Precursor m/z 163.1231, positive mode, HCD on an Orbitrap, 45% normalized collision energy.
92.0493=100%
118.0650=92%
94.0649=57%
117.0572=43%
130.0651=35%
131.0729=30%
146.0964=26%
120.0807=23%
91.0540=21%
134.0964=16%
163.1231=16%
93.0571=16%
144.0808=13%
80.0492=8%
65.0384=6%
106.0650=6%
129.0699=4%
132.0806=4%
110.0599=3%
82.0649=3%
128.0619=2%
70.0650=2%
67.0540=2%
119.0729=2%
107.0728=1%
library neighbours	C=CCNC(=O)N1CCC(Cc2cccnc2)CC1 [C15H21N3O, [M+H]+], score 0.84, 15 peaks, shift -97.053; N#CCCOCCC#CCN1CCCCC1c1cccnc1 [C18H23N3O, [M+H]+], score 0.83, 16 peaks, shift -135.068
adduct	[M+H]+
candidate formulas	C10H14N2 (+0.8 ppm)
formula	C10H14N2
fragments	118.0650 C8H8N+, 94.0649 C6H8N+, 92.0493 C6H6N+
name	3-(piperidin-2-yl)pyridine
smiles	c1cncc(C2CCCCN2)c1
main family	Solanaceae
